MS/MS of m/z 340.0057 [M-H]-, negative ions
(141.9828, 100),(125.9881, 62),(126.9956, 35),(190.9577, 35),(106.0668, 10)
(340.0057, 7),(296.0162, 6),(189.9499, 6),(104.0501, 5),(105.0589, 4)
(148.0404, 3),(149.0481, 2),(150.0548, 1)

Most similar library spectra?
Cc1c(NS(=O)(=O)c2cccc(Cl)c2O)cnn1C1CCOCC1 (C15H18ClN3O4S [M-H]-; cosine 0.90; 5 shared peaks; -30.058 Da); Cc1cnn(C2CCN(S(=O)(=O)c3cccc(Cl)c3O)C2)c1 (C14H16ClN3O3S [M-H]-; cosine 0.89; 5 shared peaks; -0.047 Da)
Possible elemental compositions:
C14H12ClNO5S (+1.5 ppm), C11H13ClFNO6S (-1.9 ppm), C12H15Cl2FNO3P (-6.1 ppm), C13H13ClN3O2PS (-7.3 ppm); 109 CHNOPSFCl formulas within 10 ppm
Formula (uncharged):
C14H12ClNO5S
Parent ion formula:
C14H11ClNO5S-
Which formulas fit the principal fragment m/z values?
190.9577 C6H4ClO3S-, 126.9956 C6H4ClO-, 106.0668 C7H8N-
Predicted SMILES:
S(=O)(=O)(Nc1ccc(C(=O)O)c(C)c1)c1cccc(Cl)c1O
Instrument:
Bruker timsTOF Pro 2
CE:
40 eV
CCS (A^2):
172.5
